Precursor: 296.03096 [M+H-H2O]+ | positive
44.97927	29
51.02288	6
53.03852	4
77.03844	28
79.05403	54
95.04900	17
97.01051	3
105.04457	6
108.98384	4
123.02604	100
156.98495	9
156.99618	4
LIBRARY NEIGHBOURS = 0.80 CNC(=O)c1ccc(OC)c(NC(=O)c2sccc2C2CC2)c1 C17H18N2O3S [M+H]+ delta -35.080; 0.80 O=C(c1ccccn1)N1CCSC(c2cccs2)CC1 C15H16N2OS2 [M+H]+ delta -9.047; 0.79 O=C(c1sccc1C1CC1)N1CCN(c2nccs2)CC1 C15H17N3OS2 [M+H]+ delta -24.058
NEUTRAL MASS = 313.0340
CANDIDATE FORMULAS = C14H13ClFNO2S (+0.9 ppm), C10H3F4N7O (+2.3 ppm), C17H6F3NO2 (-2.6 ppm), C9H14Cl2FN5S (+3.7 ppm), C10H11F3NO5P (+5.0 ppm); 36 CHNOPSFCl formulas within 5 ppm
FORMULA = C14H13ClFNO2S
DIAGNOSTIC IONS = 77.03844 = phenyl
SMILES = O=C(NCCC(O)c1cccs1)c1c(F)cccc1Cl
INSTRUMENT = Orbitrap ID-X, MSn scans merged into one pseudo-MS2
COLLISION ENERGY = stepped or merged NCE 15/20/40/60
